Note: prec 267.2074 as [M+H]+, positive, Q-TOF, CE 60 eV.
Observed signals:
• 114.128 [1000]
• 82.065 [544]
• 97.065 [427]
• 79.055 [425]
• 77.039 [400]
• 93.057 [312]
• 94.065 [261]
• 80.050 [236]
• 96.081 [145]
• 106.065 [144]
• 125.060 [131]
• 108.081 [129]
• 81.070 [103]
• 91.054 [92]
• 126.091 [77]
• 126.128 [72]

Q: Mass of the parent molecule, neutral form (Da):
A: 266.1994
Q: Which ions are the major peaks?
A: 114.128 C7H16N+, 97.065 C6H9O+, 82.065 C5H8N+, 79.055 C6H7+, 77.039 C6H5+
Q: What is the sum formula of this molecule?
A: C15H26N2O2
Q: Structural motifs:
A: amide; secondary amine; piperidine; pyrrolidine
Q: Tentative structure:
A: C1CC(C)(C)CCN1C(=O)C12CNCC1CCOC2
Q: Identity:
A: rac-1-[(3aR,7aR)-octahydropyrano[3,4-c]pyrrole-3a-carbonyl]-4,4-dimethylpiperidine
